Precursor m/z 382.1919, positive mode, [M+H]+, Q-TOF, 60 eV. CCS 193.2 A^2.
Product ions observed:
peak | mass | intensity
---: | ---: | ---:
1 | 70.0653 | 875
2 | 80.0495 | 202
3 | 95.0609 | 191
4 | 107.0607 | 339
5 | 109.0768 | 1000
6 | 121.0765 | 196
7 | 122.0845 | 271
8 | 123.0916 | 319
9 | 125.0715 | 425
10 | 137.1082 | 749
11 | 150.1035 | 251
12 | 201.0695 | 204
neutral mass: 381.1835
precursor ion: C17H28N5O3S+
fragments: 150.1035 C8H12N3+, 137.1082 C8H13N2+, 125.0715 C6H9N2O+, 123.0916 C7H11N2+, 122.0845 C7H10N2+, 109.0768 C6H9N2+, 107.0607 C6H7N2+, 70.0653 C4H8N+
formula: C17H27N5O3S
rdbe: 7
groups: sulfonamide; pyrazole
smiles: CCc1nn(C)c(CC)c1S(=O)(=O)NC1CCOC1c1cnn(CC)c1
